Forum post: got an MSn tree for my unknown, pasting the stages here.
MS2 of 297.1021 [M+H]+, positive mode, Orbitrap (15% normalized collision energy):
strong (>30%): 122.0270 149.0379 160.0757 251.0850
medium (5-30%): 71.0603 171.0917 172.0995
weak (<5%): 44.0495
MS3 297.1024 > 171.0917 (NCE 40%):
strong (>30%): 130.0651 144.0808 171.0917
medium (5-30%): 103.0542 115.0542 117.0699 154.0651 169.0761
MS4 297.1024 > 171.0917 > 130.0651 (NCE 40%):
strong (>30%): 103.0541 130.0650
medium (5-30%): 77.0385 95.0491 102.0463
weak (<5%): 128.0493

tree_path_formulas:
C12H17N4O3S+ -(CH6N2O3S)-> C11H11N2+ -(C2H3N)-> C9H8N+
{"formula": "C12H16N4O3S", "smiles": "CS(=O)(=O)NCCn1cc(C(O)c2ccccc2)nn1"}
